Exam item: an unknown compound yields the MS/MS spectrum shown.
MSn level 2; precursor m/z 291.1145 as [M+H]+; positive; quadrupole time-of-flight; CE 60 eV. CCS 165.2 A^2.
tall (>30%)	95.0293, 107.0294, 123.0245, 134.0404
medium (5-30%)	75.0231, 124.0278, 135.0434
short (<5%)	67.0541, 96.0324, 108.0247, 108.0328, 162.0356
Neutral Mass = 290.1067
Precursor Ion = C15H16FN2O3+
Fragments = 162.0356 C9H5FNO+; 134.0404 C8H5FN+; 95.0293 C6H4F+; 75.0231 C6H3+
Formula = C15H15FN2O3
Rdbe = 9
Groups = amide, alcohol, benzene ring, aryl fluoride
Smiles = O=C(NC1CCCC1O)c1ncoc1-c1ccc(F)cc1
